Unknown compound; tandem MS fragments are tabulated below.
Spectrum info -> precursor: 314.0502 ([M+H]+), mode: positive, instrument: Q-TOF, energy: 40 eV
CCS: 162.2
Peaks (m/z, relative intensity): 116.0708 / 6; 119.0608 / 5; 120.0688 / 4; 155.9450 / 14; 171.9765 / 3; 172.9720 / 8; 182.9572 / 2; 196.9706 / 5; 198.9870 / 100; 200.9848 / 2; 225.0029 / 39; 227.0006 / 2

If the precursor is [M+H]+, then M = 314.0502 - 1.0073 = 313.0429 Da.
Allowing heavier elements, C12H16BrN3O2 fits at +1.1 ppm (RDBE 6).
With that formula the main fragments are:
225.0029 C9H10BrN2+, loss of C3H7NO2
198.9870 C7H8BrN2+, loss of C5H9NO2
196.9706 C7H6BrN2+, loss of C5H11NO2
172.9720 C5H6BrN2+, loss of C7H11NO2
155.9450 C5H3BrN+, loss of C7H14N2O2
119.0608 C7H7N2+, loss of C5H10BrNO2
116.0708 C5H10NO2+, loss of C7H7BrN2
So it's CC(C(=O)O)N1CCN(c2ccc(Br)cn2)CC1, which fits C12H16BrN3O2.
